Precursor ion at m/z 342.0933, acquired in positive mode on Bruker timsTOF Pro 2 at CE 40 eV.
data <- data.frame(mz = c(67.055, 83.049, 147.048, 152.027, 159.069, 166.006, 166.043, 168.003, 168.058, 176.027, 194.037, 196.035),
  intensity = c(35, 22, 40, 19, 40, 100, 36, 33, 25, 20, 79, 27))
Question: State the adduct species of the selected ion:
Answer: [M+H]+
Question: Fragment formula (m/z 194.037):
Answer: C10H9ClNO+
Question: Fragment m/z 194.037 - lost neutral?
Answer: C6H12O2S
Question: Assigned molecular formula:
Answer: C16H20ClNO3S
Question: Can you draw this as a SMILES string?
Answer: CS(=O)(=O)CC1(CC(=O)N2CCCc3cccc(Cl)c32)CC1
Question: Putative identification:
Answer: 1-(8-chloro-1,2,3,4-tetrahydroquinolin-1-yl)-2-[1-(methanesulfonylmethyl)cyclopropyl]ethan-1-one
